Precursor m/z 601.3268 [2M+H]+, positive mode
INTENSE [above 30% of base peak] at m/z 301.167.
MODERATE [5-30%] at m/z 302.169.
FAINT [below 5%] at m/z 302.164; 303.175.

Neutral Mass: 300.1586
Formula: C16H20N4O2
Instrument: Bruker timsTOF Pro 2
Collision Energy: 20 eV
Ccs: 248.5
